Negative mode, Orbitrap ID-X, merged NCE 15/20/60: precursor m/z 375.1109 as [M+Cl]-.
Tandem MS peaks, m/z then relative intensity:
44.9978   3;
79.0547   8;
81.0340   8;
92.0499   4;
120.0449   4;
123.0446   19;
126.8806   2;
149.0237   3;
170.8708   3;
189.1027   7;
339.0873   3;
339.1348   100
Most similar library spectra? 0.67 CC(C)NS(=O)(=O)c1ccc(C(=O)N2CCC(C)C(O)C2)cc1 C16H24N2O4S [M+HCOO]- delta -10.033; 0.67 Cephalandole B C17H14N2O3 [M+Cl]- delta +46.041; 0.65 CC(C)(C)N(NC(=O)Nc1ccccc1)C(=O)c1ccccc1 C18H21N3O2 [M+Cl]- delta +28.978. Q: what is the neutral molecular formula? C19H20N2O4. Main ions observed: 339.1348 C19H19N2O4-, 123.0446 C7H7O2-, 79.0547 C6H7-. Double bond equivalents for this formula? 11. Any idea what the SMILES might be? Cc1cc(=O)oc(C)c1C(=O)Nc1ccccc1C(=O)N1CCCC1.
